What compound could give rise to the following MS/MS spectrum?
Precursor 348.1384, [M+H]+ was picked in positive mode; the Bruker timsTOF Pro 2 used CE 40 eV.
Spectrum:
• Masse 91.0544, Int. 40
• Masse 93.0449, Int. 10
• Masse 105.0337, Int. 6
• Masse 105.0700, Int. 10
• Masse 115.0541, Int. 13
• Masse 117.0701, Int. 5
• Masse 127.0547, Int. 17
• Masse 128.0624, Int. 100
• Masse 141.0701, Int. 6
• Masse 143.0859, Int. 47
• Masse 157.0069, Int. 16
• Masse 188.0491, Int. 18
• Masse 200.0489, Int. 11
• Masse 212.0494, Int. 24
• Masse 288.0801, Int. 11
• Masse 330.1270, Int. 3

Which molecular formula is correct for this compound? C17H21N3O3S
What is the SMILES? CNS(=O)(=O)c1ccc(NCC2(c3ccccc3)CC(O)C2)nc1
What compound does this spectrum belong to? N-methyl-6-({[(1s,3s)-3-hydroxy-1-phenylcyclobutyl]methyl}amino)pyridine-3-sulfonamide
